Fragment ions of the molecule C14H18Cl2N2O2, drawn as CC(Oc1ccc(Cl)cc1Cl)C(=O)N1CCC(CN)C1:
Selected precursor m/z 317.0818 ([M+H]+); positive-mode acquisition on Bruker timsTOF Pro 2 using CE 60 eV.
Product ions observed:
67.043 / 21 C4H5N+
68.051 / 180 C4H6N+
70.066 / 31 C4H8N+
80.051 / 23 C5H6N+
82.066 / 999 C5H8N+
83.074 / 464 C5H9N+
89.040 / 53
91.055 / 23
96.082 / 59 C6H10N+
99.000 / 22 C5H4Cl+
108.985 / 52 C6H2Cl+
125.016 / 138 C7H6Cl+
126.092 / 61 C7H12NO+
144.962 / 88 C6H3Cl2+
154.018 / 98
172.969 / 24
Collision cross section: 170.4
